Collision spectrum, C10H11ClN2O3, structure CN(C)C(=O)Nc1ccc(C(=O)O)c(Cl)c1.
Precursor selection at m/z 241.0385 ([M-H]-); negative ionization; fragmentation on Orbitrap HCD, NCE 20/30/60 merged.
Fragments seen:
Ion m/z|Relative
41.998|170
65.003|22
88.019|33
111.056|177
116.014|187
126.011|77
151.990|413
161.071|96
197.048|891
241.038|999
